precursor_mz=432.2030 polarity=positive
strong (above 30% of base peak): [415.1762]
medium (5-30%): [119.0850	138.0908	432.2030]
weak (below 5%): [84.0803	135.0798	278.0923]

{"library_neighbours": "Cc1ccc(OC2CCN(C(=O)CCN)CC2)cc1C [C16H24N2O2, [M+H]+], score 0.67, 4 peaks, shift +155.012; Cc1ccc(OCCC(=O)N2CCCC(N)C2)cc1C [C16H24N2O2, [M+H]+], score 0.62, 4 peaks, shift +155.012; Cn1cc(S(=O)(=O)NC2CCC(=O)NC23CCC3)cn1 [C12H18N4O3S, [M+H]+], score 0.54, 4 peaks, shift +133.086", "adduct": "[M+H]+", "neutral_mass": "431.1957", "formula": "C24H25N5O3", "precursor_ion": "C24H26N5O3+", "fragments": "415.1762 C24H23N4O3+; 138.0908 C8H12NO+", "smiles": "C=CC(=O)N1CCCC(n2nc(-c3ccc(Oc4ccccc4)cc3)c(C(N)=O)c2N)C1", "name": "Btk inhibitor 2", "instrument": "Orbitrap ID-X", "collision_energy": "20% (normalized)"}
